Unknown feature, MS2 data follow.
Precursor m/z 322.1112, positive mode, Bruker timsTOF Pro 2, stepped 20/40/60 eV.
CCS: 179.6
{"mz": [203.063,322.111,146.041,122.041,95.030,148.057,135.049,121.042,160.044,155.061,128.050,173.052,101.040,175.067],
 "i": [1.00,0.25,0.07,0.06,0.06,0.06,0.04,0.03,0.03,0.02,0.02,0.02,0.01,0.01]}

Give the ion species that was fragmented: [M+H]+. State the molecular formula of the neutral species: C17H12FN5O. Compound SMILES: Cc1cn(-c2ccc(F)cc2)nc1C(=O)Nc1ccncc1C#N.
